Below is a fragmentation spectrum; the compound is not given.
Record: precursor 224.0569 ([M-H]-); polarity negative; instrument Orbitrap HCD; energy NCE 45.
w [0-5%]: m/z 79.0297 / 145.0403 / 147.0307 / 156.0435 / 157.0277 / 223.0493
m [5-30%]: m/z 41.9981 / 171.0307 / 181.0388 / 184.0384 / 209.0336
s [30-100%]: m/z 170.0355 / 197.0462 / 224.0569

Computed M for [M-H]-: 224.0569 + 1.0073 = 225.0642
Searched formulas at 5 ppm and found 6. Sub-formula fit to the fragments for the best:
C11H15NS2 -1.8 ppm, 43%
C6H7F4N5 +1.9 ppm, 7%
C10H11NO5 +2.0 ppm, 5%
C7H12FNO6 -3.1 ppm, 75%
C11H7N5O -3.9 ppm, 100%
m/z 170.0355 is explained by C11H7N5O as C9H4N3O-; no subformula of C7H12FNO6 matches it.
With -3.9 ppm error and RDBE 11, C11H7N5O fits the fragments better than the alternatives.
The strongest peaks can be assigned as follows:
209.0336 C10H3N5O-, loss of a methyl radical (CH3)
197.0462 C10H5N4O-, loss of hydrogen cyanide (CHN)
184.0384 C9H4N4O-, loss of C2H2N
170.0355 C9H4N3O-, loss of C2H2N2
41.9981 CNO-, loss of C10H6N4; cyanate
Annotated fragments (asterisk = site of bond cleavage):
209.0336 *c1nn2c([nH]c(=O)c3cccnc32)c1C#N
197.0462 *c1c(C)nn2c1[nH]c(=O)c1cccnc12
184.0384 *c1nn2c([nH]c(=O)c3cccnc32)c1*
Ontology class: Organoheterocyclic compounds > Pyridines and derivatives > Pyrazolylpyridines
Pretty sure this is KDM4D-IN-1, C11H7N5O, SMILES c12ncccc1c(=O)[nH]c1c(C#N)c(C)nn12.
